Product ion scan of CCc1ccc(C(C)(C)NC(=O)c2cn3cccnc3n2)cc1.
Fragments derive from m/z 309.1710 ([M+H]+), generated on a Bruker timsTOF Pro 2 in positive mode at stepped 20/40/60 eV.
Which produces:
BEGIN PEAKS
309.1716 = 20;
163.0621 = 100;
147.1174 = 34;
146.0357 = 24;
120.0563 = 37;
119.0860 = 15;
118.0408 = 2;
117.0709 = 2;
91.0546 = 6;
79.0296 = 6
END PEAKS
